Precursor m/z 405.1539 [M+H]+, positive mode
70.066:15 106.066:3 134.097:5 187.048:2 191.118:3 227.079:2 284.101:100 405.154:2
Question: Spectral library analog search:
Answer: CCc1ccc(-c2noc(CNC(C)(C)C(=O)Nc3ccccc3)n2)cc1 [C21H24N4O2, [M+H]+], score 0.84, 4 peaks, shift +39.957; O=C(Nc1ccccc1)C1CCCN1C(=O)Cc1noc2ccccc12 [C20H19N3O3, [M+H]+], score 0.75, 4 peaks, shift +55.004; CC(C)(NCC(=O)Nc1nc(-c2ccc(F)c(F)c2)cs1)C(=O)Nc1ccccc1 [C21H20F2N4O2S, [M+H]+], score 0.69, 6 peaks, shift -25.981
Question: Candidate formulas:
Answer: C20H19F3N4O2 (+1.5 ppm), C20H27F3OS2 (+2.7 ppm), C13H30FN4O3PS2 (-3.6 ppm), C12H29N4O7PS (-7.0 ppm), C19H25N4O2PS (+7.5 ppm); 151 CHNOPSFCl formulas within 10 ppm
Question: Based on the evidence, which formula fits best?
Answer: C20H19F3N4O2
Question: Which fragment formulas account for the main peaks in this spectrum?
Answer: 284.101 C13H13F3N3O+; 134.097 C9H12N+; 70.066 C4H8N+
Question: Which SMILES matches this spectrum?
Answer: CC(C)(NCc1nc(-c2cccc(C(F)(F)F)c2)no1)C(=O)Nc1ccccc1
Question: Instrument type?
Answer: Bruker timsTOF Pro 2
Question: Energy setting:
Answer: 20/40/60 eV combined
Question: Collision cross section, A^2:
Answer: 196.2
